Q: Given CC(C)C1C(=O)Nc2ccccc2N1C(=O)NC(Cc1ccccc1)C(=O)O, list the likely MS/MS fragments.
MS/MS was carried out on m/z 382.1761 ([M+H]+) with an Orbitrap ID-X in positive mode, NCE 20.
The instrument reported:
ProductMz	Abundance (%)	ion
382.176	7	C21H24N3O4+
354.181	16	C20H24N3O3+
336.170	56	C20H22N3O2+
308.176	5	C19H22N3O+
244.108	23	C13H14N3O2+
234.091	100
217.097	36	C12H13N2O2+
191.118	5	C11H15N2O+
189.102	24	C11H13N2O+
163.123	72	C10H15N2+
147.055	17	C8H7N2O+
120.081	17	C8H10N+
